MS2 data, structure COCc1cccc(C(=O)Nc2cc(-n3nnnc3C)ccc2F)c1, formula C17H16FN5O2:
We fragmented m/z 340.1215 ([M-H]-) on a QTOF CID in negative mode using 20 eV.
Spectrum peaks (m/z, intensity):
(340.123,100%)
(320.115,35%)
(312.117,15%)
(305.092,38%)
(292.110,84%)
(276.078,43%)
(262.062,15%)
(261.091,20%)
(260.083,4%)
(190.042,5%)
(172.051,2%)
Collision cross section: 184.6
